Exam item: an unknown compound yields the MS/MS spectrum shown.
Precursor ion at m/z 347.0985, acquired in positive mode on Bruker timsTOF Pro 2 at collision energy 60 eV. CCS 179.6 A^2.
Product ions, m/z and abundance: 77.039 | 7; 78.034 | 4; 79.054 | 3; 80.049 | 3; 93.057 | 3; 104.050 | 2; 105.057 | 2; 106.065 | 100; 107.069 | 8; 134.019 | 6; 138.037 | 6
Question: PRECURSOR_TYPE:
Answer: [M+H]+
Question: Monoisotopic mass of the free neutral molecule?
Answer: 346.0907
Question: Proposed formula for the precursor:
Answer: C18H20ClN2OS+
Question: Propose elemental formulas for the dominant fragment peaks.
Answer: 138.037 C7H8NS+; 106.065 C7H8N+; 77.039 C6H5+
Question: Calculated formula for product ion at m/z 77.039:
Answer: C6H5+
Question: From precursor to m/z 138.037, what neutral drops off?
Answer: C11H12ClNO
Question: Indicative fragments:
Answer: 77.039 = phenyl
Question: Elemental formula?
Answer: C18H19ClN2OS
Question: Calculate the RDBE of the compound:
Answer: 10
Question: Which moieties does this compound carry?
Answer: amide, thioether, benzene ring, pyridine, aryl chloride
Question: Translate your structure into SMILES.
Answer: O=C(CCc1ccncc1)N1CCSCC1c1ccc(Cl)cc1
Question: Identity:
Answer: 1-[3-(4-chlorophenyl)thiomorpholin-4-yl]-3-(pyridin-4-yl)propan-1-one
